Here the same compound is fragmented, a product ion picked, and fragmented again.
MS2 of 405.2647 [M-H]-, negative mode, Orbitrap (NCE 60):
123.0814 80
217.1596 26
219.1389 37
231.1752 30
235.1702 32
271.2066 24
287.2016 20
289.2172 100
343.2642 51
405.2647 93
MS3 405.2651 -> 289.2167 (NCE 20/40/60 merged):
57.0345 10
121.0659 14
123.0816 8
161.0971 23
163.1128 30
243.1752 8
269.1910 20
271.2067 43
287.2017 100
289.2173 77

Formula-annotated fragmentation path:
C24H37O5- -(C5H8O3)-> C19H29O2-
FORMULA: C24H38O5
CLASS: Lipids and lipid-like molecules > Steroids and steroid derivatives
SMILES: CC(CCC(=O)O)C1CCC2C3C(=O)CC4CC(O)CCC4(C)C3CC(O)C12C
NAME: 3alpha,12alpha-Dihydroxy-7-ketocholanic acid
